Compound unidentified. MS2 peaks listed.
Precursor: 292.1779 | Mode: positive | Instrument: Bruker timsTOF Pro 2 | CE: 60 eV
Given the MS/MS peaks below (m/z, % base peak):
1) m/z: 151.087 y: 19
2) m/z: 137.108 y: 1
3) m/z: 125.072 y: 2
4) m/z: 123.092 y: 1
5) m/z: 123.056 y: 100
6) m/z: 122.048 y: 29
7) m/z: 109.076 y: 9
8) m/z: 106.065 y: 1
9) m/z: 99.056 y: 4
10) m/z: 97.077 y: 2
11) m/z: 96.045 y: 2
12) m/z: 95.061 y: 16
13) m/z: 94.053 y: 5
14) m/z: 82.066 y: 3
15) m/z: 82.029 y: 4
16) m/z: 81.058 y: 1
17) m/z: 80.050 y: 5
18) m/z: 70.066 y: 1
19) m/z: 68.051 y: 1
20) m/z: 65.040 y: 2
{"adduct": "[M+H]+", "neutral_mass": "291.1695", "precursor_ion": "C14H22N5O2+", "fragments": "151.087 C8H11N2O+, 123.056 C6H7N2O+, 109.076 C6H9N2+, 99.056 C4H7N2O+, 95.061 C5H7N2+, 94.053 C5H6N2+, 82.029 C4H4NO+, 80.050 C5H6N+", "formula": "C14H21N5O2", "rdbe": "7", "groups": "amide; urea; pyrazole", "smiles": "CCn1nc(C)c(C(=O)N2CC(N3CCNC3=O)C2)c1C", "name": "1-[1-(1-ethyl-3,5-dimethyl-1H-pyrazole-4-carbonyl)azetidin-3-yl]imidazolidin-2-one"}
